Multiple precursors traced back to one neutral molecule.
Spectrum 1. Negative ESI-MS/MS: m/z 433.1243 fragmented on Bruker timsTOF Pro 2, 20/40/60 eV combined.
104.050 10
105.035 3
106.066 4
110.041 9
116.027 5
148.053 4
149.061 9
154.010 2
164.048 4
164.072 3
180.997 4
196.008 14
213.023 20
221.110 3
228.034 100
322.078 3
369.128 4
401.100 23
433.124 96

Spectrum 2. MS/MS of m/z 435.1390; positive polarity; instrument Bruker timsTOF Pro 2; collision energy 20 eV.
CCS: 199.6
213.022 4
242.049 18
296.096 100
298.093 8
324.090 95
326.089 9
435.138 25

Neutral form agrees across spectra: 434.1316 from 433.1243 as [M-H]-; 434.1317 from 435.1390 as [M+H]+.
formula	C21H23FN2O5S
fragments	from the [M+H]+ precursor, 324.090 C15H18NO5S+; 296.096 C14H18NO4S+
smiles	COC(=O)Cc1ccc(S(=O)(=O)N2CCC(C(=O)Nc3ccc(F)cc3)CC2)cc1
